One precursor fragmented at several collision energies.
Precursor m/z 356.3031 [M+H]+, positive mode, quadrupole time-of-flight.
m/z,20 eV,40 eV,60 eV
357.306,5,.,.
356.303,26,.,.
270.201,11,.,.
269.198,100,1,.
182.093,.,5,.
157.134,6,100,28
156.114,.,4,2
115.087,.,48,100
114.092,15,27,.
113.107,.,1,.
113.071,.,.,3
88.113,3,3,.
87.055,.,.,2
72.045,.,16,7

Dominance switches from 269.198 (C13H25N4O2+) to 115.087 (C5H11N2O+) across the collision energy range.
fragments	269.198 C13H25N4O2+, 157.134 C8H17N2O+, 115.087 C5H11N2O+, 114.092 C6H12NO+, 72.045 C3H6NO+
formula	C18H37N5O2
smiles	CCN(C(=O)NCCN1CCN(C(=O)N(CC)C(C)C)CC1)C(C)C
